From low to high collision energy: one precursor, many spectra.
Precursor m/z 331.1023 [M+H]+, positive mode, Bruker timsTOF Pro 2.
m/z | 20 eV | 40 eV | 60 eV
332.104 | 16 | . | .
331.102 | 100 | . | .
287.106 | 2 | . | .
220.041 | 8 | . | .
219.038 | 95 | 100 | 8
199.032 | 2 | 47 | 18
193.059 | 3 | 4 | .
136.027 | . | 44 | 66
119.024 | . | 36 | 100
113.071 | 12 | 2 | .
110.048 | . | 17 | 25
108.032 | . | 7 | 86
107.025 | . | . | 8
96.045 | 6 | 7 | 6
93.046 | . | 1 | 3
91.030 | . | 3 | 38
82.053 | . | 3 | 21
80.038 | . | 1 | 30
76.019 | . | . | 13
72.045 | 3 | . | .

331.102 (C13H14F3N4O3+) rules the low-energy spectrum, and 119.024 (C6H3N2O+) rules the high-energy one.
{"fragments": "219.038 C8H6F3N2O2+, 199.032 C8H5F2N2O2+, 136.027 C6H4N2O2+, 119.024 C6H3N2O+, 113.071 C5H9N2O+, 110.048 C5H6N2O+, 108.032 C5H4N2O+, 82.053 C4H6N2+", "formula": "C13H13F3N4O3", "smiles": "c1(OCC(F)(F)F)ccc(NC(=O)NCc2cc(C)no2)cn1"}
